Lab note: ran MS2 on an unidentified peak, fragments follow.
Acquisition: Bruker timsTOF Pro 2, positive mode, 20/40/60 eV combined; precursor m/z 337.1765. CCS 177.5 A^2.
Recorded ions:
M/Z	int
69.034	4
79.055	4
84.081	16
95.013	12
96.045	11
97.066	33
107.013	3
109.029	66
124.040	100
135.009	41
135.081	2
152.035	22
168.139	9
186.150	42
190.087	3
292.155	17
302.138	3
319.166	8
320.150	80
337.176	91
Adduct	[M+H]+
Formula	C17H24N2O5
Smiles	CC1(C)CN(C(=O)c2ccoc2CC(N)=O)CC2(CCCOC2)O1
